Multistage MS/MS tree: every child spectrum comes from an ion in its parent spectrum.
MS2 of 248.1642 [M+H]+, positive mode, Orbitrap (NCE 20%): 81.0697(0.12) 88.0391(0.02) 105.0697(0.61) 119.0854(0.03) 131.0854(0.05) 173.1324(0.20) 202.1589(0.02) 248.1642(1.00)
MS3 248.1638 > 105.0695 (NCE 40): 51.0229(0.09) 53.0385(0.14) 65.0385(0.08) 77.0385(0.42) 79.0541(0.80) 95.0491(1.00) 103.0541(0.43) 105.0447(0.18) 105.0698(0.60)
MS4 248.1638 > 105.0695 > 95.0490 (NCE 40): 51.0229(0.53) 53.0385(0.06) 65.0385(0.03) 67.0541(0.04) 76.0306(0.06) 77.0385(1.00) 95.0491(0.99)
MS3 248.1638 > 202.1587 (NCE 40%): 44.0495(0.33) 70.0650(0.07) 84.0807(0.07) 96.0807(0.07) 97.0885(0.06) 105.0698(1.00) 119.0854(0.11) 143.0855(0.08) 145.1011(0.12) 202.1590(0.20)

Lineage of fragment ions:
C15H22NO2+ -(C7H13NO2)-> C8H9+
C15H22NO2+ -(CH2O2)-> C14H20N+
{"formula": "C15H21NO2", "smiles": "Cc1ccc(C2C(C)CCCN2CC(=O)O)cc1"}
